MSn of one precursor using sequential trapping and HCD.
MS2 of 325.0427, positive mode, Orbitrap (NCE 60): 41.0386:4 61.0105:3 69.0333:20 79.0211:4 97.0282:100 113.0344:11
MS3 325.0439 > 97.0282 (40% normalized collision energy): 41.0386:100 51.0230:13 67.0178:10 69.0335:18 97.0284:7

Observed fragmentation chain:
C9H14N2O9P+ -(C4H9N2O7P)-> C5H5O2+
adduct: [M+H]+
formula: C9H13N2O9P
smiles: O=c1ccn(C2OC(COP(=O)(O)O)C(O)C2O)c(=O)[nH]1
name: Uridine 5'-monophosphate
reported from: Homo sapiens, Caenorhabditis elegans, Escherichia coli
